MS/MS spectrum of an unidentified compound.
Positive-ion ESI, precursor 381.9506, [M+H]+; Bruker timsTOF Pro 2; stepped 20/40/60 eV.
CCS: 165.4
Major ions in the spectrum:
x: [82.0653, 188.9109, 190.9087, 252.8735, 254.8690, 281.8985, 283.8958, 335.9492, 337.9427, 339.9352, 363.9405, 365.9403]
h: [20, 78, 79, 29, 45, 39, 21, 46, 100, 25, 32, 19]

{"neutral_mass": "380.9437", "precursor_ion": "C12H14BrClNO4S+", "fragments": "363.9405 C12H12BrClNO3S+; 281.8985 C7H6BrClNO2S+; 188.9109 C6H3BrCl+; 82.0653 C5H8N+", "neutral_losses": "H2O (water) to 363.9405", "formula": "C12H13BrClNO4S", "rdbe": "6", "groups": "carboxylic acid, sulfonamide, benzene ring, piperidine, aryl chloride, aryl bromide", "smiles": "O=C(O)C1CCN(S(=O)(=O)c2cccc(Cl)c2Br)CC1"}
